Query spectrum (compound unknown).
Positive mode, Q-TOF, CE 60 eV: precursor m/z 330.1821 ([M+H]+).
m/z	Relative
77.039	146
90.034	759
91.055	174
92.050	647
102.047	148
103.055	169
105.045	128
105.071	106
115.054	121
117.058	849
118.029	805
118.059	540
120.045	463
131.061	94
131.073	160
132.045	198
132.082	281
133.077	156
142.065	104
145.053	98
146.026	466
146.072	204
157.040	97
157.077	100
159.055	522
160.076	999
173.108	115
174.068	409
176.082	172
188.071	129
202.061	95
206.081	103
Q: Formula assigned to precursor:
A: C18H24N3O3+
Q: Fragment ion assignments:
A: 160.076 C10H10NO+; 159.055 C9H7N2O+; 118.029 C7H4NO+; 92.050 C6H6N+; 90.034 C6H4N+
Q: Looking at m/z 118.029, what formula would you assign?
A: C7H4NO+
Q: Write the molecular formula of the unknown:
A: C18H23N3O3
Q: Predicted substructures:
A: amide, benzene ring
Q: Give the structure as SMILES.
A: CCC(OC1CCCC1)C(=O)Nc1cccc(-c2nnc(C)o2)c1
Q: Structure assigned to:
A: 2-(cyclopentyloxy)-N-[3-(5-methyl-1,3,4-oxadiazol-2-yl)phenyl]butanamide
